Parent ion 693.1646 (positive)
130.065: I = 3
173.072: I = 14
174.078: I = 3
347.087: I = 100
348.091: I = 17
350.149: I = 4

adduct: [2M+H]+
neutral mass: 346.0787
formula: C17H15FN2O3S
smiles: Cc1ccc(F)c(S(=O)(=O)NCc2cc(=O)[nH]c3ccccc23)c1
instrument: Bruker timsTOF Pro 2
collision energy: stepped 20/40/60 eV
ccs: 247.8
